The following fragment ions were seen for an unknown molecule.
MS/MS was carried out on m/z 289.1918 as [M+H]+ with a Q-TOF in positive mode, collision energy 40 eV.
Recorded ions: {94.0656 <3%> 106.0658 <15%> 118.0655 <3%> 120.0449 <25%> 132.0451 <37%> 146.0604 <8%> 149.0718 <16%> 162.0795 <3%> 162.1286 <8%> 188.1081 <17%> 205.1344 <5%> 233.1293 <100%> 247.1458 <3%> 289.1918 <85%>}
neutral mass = 288.1838
precursor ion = C17H25N2O2+
formula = C17H24N2O2
smiles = O=C(NC1CCCOC1)c1ccc(N2CCCCC2)cc1
